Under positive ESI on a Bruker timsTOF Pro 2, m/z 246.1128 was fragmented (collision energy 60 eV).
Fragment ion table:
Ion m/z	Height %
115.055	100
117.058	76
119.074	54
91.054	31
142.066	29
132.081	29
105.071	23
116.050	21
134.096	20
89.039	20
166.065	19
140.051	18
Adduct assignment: [M+H]+. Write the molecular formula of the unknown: C14H15NO3. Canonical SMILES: C1(C(=O)O)(C(=O)N2CCc3c(C)cccc32)CC1.
